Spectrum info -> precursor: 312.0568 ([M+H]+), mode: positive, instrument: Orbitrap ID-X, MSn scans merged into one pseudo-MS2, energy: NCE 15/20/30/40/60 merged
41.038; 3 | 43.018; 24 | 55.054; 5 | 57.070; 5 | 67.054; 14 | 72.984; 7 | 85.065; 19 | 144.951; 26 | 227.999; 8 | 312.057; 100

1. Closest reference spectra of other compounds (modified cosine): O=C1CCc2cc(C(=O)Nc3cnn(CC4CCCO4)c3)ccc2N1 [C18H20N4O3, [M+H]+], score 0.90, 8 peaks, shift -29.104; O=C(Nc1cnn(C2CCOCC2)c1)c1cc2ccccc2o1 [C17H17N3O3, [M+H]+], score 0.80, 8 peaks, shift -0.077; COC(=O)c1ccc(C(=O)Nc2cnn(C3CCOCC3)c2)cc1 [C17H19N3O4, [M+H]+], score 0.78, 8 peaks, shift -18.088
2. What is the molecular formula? C13H14ClN3O2S
3. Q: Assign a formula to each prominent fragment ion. 227.999 C8H7ClN3OS+, 144.951 C5H2ClOS+, 85.065 C5H9O+, 67.054 C5H7+, 43.018 C2H3O+
4. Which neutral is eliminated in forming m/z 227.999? C5H8O
5. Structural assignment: O=C(Nc1cnn(CC2CCCO2)c1)c1ccc(Cl)s1
